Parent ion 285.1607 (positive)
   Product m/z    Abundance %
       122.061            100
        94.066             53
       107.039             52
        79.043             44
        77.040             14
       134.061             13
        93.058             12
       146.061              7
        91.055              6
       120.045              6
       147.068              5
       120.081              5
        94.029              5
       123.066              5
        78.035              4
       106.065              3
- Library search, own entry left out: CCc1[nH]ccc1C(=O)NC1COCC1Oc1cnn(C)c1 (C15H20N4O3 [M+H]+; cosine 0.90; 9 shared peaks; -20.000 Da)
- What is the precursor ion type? [M+H]+
- Formula: C17H20N2O2
- Annotate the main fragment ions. 122.061 C7H8NO+, 107.039 C6H5NO+, 94.066 C6H8N+, 79.043 C5H5N+, 77.040 C6H5+
- Anyone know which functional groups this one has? amide; benzene ring
- Structural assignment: CCc1[nH]ccc1C(=O)N1CC(C)Oc2cc(C)ccc21
- Which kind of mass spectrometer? Bruker timsTOF Pro 2
- Which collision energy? 60 eV
- Collision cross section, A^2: 166.3
